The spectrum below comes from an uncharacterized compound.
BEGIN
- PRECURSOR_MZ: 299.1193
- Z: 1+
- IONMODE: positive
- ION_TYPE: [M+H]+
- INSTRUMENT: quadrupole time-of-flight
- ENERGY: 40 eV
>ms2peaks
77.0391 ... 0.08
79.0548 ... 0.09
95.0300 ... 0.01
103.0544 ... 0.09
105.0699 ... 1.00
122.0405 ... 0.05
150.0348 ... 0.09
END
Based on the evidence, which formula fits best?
C17H15FN2O2
Resolved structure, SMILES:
c1(C)ccccc1CNC(=O)COc1ccc(C#N)cc1F
